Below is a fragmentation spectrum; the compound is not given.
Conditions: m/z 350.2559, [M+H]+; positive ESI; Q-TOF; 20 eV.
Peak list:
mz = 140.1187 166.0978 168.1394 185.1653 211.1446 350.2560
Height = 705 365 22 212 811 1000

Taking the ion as [M+H]+, the neutral mass is 350.2559 - 1.0073 = 349.2486 Da.
Taking C18H31N5O2 from the 11 candidates at 10 ppm (+2.4 ppm error, RDBE 6).
What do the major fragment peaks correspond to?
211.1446 C11H19N2O2+, loss of C7H13N3
185.1653 C10H21N2O+, loss of C8H11N3O
166.0978 C8H12N3O+, loss of C10H20N2O
140.1187 C7H14N3+, loss of C11H18N2O2
Correct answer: CCCc1cc(NC(=O)NC2CCN(CC3CCOC3)CC2)n(C)n1 with formula C18H31N5O2
